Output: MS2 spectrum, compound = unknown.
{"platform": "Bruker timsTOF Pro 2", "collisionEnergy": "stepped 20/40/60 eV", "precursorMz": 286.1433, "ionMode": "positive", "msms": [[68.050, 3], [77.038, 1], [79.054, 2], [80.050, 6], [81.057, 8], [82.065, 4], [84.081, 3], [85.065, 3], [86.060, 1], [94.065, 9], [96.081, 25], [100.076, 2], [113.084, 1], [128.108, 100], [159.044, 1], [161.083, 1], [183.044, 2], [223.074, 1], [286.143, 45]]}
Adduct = [M+H]+
Neutral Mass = 285.1356
Precursor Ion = C12H21ClN5O+
Fragments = 128.108 C7H14NO+, 96.081 C6H10N+, 94.065 C6H8N+
Formula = C12H20ClN5O
Rdbe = 5
Groups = methoxy, tertiary amine, pyrrolidine, pyrimidine, aryl chloride
Smiles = COC1CC(CN(C)c2ncnc(N)c2Cl)N(C)C1
